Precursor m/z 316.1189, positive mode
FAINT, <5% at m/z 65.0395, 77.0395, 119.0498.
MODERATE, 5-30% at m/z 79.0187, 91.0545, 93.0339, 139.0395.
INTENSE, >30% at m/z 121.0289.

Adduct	[M+H]+
Neutral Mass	315.1107
Candidate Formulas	C18H21NS2 (+0.3 ppm), C17H17NO5 (+3.0 ppm), C11H19F2NO7 (-4.2 ppm), C12H23F2NO2S2 (-7.0 ppm), C11H22ClNO7 (+10.0 ppm); 42 CHNOPSFCl formulas within 10 ppm
Formula	C17H17NO5
Rdbe	10
Smiles	C(c1cc(C(=O)O)c(C)o1)N(C)C(=O)C1COc2ccccc21
Name	5-{[1-(2,3-dihydro-1-benzofuran-3-yl)-N-methylformamido]methyl}-2-methylfuran-3-carboxylic acid
Instrument	Bruker timsTOF Pro 2
Collision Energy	60 eV
Ccs	174.8
